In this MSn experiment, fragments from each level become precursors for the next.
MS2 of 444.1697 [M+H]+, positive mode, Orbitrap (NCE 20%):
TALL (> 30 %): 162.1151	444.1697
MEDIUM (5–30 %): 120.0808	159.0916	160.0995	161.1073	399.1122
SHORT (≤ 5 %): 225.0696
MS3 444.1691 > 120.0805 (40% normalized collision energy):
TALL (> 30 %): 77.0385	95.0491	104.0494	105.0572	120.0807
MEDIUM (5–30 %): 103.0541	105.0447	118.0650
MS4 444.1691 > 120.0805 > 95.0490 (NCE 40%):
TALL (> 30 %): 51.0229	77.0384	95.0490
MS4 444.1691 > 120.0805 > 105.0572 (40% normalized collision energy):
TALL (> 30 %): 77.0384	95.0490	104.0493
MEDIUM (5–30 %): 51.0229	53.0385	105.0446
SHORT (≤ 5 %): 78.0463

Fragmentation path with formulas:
C21H26N5O4S+ -(C13H16N4O4S)-> C8H10N+ -(CH3)-> C7H7N+
- Identify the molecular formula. C21H25N5O4S
- Connectivity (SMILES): Cc1oc(-c2[nH]ncc2C(=O)N(C)C)cc1S(=O)(=O)N1CCN(c2ccccc2)CC1
- Any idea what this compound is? N,N-DIMETHYL-5-{5-METHYL-4-[(4-PHENYLPIPERAZIN-1-YL)SULFONYL]FURAN-2-YL}-1H-PYRAZOLE-4-CARBOXAMIDE
